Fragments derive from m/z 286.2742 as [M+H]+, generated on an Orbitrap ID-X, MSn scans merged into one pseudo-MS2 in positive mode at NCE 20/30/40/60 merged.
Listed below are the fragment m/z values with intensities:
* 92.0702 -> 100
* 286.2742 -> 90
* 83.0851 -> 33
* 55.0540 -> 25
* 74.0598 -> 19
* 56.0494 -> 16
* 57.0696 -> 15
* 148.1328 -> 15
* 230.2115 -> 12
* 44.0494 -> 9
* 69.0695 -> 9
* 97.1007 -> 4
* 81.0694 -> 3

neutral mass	285.2668
precursor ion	C17H36NO2+
fragments	92.0702 C3H10NO2+, 83.0851 C6H11+, 74.0598 C3H8NO+, 56.0494 C3H6N+, 55.0540 C4H7+
diagnostic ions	57.0696 = butyl cation
formula	C17H35NO2
rdbe	1
groups	alcohol, secondary amine
smiles	CC1CCC(C(C)C)C(OCC(O)CNC(C)(C)C)C1
